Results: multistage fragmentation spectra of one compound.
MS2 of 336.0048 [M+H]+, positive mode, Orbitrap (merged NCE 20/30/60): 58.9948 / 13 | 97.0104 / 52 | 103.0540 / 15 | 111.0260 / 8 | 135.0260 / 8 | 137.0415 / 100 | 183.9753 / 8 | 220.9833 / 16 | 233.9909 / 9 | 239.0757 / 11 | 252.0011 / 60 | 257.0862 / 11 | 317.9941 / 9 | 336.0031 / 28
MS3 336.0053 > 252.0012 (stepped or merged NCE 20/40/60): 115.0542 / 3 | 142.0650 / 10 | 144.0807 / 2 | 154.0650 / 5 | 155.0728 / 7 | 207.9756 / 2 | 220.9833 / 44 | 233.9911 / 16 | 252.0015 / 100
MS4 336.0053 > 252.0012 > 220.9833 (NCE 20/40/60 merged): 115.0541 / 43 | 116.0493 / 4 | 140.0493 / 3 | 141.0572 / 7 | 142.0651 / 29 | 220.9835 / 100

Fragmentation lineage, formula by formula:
C15H15BrNOS+ -(C4H4S)-> C11H11BrNO+ -(CH3O)-> C10H8BrN+
{"formula": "C15H14BrNOS", "smiles": "Brc1ccc2c(c1)C1OCCC1C(c1cccs1)N2"}
